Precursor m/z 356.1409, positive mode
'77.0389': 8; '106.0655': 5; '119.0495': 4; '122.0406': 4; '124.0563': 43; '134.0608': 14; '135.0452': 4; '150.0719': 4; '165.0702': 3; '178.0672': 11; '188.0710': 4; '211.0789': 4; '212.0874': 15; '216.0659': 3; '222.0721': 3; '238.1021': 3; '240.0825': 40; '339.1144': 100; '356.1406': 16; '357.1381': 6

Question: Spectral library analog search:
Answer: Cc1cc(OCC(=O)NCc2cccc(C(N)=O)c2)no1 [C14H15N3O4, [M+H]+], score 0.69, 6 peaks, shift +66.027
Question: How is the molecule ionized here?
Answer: [M+H]+
Question: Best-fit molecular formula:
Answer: C19H18FN3O3
Question: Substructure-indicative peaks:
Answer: 77.0389 = phenyl
Question: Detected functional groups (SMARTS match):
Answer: amide, lactam, benzene ring, aryl fluoride
Question: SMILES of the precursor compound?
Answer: NC(=O)c1cccc(CNC(=O)C2CC(=O)N(c3ccccc3F)C2)c1
Question: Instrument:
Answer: Bruker timsTOF Pro 2
Question: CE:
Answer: stepped 20/40/60 eV
Question: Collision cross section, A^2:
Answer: 175.4
